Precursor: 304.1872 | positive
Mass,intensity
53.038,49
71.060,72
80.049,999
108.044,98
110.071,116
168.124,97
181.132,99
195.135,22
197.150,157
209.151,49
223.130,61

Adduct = [M+H]+
Candidate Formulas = C14H29N3S2 (-1.2 ppm), C9H21F4N7 (+1.5 ppm), C14H21N7O (-2.8 ppm); 7 CHNOPSFCl formulas within 5 ppm
Formula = C14H21N7O
Rdbe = 8
Groups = amide
Smiles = CN(C)c1nc(CNC(=O)Cn2cccc2)nc(N(C)C)n1
Instrument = Orbitrap ID-X
Collision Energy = NCE 60%
